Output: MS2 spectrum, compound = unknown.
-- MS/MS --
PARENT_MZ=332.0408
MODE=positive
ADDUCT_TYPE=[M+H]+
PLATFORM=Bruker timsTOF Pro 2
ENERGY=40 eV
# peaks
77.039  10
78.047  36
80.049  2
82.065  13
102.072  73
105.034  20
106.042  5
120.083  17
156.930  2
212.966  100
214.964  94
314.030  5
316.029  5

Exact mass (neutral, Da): 331.0332. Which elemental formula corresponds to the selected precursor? C12H16BrFN3O2+. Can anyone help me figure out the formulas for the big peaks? 314.030 C12H14BrFN3O+, 212.966 C7H6BrN2O+, 120.083 C5H11FNO+, 102.072 C5H9FN+, 82.065 C5H8N+. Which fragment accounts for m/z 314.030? C12H14BrFN3O+. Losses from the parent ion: H2O (water) to 314.030. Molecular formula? C12H15BrFN3O2. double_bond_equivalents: 6. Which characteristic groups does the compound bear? amide, alcohol, pyrrolidine, pyrazole, aryl bromide. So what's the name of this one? [(2S,4S)-1-(4-bromo-3-cyclopropyl-1H-pyrazole-5-carbonyl)-4-fluoropyrrolidin-2-yl]methanol. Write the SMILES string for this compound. O=C(c1[nH]nc(C2CC2)c1Br)N1CC(F)CC1CO.
